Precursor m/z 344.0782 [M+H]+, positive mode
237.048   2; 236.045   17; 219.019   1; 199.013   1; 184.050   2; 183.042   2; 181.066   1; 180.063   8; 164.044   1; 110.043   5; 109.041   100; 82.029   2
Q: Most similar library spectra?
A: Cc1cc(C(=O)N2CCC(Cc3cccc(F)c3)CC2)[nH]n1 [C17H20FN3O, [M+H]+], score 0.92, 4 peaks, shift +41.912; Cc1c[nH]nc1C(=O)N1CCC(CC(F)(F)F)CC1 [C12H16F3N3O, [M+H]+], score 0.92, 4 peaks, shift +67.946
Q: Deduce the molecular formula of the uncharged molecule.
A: C15H13ClF3N3O
Q: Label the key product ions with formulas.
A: 236.045 C10H10ClF3N+
Q: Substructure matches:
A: amide; benzene ring; pyrazole; trifluoromethyl; aryl chloride
Q: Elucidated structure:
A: c1(Cl)ccc(C(F)(F)F)cc1C1(NC(=O)c2cn[nH]c2C)CC1
Q: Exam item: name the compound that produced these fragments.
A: N-{1-[2-chloro-5-(trifluoromethyl)phenyl]cyclopropyl}-5-methyl-1H-pyrazole-4-carboxamide
Q: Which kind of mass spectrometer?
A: Bruker timsTOF Pro 2
Q: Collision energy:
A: 40 eV
Q: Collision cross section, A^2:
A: 176.6
